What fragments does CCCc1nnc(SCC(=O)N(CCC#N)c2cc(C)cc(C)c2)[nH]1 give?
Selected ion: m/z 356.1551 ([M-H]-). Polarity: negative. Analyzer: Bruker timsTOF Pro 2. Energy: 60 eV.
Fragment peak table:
(84.988 6) <C2HN2S->
(110.073 38) <C5H8N3->
(112.982 5)
(113.031 44)
(120.082 11) <C8H10N->
(126.039 4)
(141.037 87)
(142.044 100) <C5H8N3S->
(145.077 16)
(154.045 49) <C6H8N3S->
(200.106 8)
(229.145 4)
